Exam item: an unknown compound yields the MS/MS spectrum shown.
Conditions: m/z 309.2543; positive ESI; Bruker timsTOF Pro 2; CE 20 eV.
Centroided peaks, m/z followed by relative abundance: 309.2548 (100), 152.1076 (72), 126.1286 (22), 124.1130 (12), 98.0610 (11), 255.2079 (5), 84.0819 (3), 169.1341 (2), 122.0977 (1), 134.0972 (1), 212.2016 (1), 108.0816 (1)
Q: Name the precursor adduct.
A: [M+H]+
Q: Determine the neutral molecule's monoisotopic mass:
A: 308.2464
Q: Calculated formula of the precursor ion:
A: C18H33N2O2+
Q: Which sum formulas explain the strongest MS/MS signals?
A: 255.2079 C14H27N2O2+; 152.1076 C9H14NO+; 126.1286 C8H16N+; 124.1130 C8H14N+; 98.0610 C5H8NO+; 84.0819 C5H10N+
Q: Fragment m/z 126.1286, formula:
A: C8H16N+
Q: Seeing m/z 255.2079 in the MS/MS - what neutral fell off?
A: C4H6
Q: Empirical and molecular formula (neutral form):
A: C18H32N2O2
Q: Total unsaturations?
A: 4
Q: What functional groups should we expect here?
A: urea
Q: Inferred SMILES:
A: CC(C)(CNC(=O)N(CC1CC1)C1CCC1)C1CCOCC1
Q: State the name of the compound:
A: 3-cyclobutyl-3-(cyclopropylmethyl)-1-[2-methyl-2-(oxan-4-yl)propyl]urea
